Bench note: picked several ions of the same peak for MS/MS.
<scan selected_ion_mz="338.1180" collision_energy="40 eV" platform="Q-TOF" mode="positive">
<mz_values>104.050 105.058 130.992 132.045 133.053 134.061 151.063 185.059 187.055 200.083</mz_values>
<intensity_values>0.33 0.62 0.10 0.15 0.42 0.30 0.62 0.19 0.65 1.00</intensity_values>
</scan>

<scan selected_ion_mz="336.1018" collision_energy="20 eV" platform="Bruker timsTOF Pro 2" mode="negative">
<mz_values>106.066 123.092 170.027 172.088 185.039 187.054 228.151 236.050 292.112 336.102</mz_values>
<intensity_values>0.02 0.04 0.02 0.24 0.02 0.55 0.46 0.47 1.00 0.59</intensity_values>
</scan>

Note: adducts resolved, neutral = 337.1107 from 338.1180 as [M+H]+; 337.1091 from 336.1018 as [M-H]-.
1. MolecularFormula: C15H19N3O4S
2. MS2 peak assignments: from the [M+H]+ precursor, 151.063 C8H9NO2+, 134.061 C8H8NO+, 133.053 C8H7NO+, 105.058 C7H7N+, 104.050 C7H6N+
3. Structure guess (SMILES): CC(C)Cn1cnc(S(=O)(=O)N(C)c2ccccc2C(=O)O)c1
